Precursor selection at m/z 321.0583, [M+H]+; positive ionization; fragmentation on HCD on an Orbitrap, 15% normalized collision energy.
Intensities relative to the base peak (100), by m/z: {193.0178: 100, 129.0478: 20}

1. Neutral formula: C12H12N6OS2
2. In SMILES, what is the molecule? Cc1nc(NC(=O)CSc2ncnc3nc[nH]c23)sc1C
